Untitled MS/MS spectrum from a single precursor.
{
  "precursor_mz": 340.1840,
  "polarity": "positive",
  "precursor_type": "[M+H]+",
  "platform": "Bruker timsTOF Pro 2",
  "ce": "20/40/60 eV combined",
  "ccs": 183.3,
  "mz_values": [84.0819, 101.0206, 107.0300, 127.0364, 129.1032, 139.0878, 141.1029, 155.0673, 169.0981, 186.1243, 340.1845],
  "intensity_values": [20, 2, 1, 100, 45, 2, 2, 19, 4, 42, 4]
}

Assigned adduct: [M+H]+. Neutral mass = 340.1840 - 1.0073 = 339.1767 Da.
Mass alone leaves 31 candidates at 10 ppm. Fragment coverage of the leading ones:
C12H21N9O3 0.0 ppm, 99%
C14H24F3N3O3 -0.7 ppm, 100%
C17H23F2N3O2 +2.6 ppm, 100%
C16H25N3O5 -8.0 ppm, 99%
Coverage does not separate C17H23F2N3O2 from C14H24F3N3O3; the formula is C17H23F2N3O2 (+2.6 ppm, RDBE 7).
How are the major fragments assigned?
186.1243 C8H16N3O2+, loss of C9H8F2
155.0673 C9H9F2+, loss of C8H15N3O2
129.1032 C6H13N2O+, loss of C11H11F2NO
127.0364 C7H5F2+, loss of C10H19N3O2
84.0819 C5H10N+, loss of C12H14F2N2O2
Substructure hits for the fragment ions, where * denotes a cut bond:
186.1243 *NCC(=O)NC1CCCCNC1=O
155.0673 *C(CC)c1ccc(F)cc1F
129.1032 *NC1CCCCNC1=O
127.0364 *C(*)c1ccc(F)cc1F
Verdict: CCC(NCC(=O)NC1CCCCNC1=O)c1ccc(F)cc1F (formula C17H23F2N3O2).
